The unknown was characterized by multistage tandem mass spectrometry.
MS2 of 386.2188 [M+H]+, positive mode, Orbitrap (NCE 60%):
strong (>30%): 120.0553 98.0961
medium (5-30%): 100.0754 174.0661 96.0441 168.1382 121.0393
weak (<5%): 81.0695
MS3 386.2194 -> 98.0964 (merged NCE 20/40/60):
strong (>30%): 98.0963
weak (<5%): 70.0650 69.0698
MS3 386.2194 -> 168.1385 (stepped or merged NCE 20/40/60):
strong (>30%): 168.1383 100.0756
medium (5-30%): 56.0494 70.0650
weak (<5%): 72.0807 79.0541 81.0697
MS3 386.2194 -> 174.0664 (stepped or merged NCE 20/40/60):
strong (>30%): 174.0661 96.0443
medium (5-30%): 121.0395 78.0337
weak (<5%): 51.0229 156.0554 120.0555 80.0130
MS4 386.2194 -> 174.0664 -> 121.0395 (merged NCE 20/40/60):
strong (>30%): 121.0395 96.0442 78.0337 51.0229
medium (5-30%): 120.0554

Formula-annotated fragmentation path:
C20H28N5O3+ -(C14H16N4O3)-> C6H12N+
C20H28N5O3+ -(C10H10N4O2)-> C10H18NO+
C20H28N5O3+ -(C11H20N2O2)-> C9H8N3O+ -(C3H3N)-> C6H5N2O+
{"formula": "C20H27N5O3", "smiles": "O=C(CCc1nc(-c2ccccn2)no1)N1CCC(CN2CCOCC2)CC1"}
